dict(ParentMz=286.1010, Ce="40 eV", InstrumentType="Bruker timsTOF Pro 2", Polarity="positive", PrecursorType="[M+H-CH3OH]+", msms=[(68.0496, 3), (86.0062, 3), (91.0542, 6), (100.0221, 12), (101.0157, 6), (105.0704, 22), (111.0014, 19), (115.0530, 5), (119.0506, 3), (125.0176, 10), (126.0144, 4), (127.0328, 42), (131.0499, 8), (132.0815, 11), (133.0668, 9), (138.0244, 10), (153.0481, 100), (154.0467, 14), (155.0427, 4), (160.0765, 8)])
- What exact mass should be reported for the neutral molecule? 317.1198
- Possible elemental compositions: C16H19N3O2S (+0.4 ppm), C10H25Cl2N5S (-2.6 ppm), C10H24ClN3O4S (+7.4 ppm), C12H19N3O7 (-7.4 ppm), C18H17F2NO2 (-8.8 ppm); 49 CHNOPSFCl formulas within 10 ppm
- Formula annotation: C16H19N3O2S
- Candidate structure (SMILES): COC(C(=O)N1CCN(c2nccs2)CC1)c1ccccc1
- Structure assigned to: 2-methoxy-2-phenyl-1-[4-(1,3-thiazol-2-yl)piperazin-1-yl]ethan-1-one
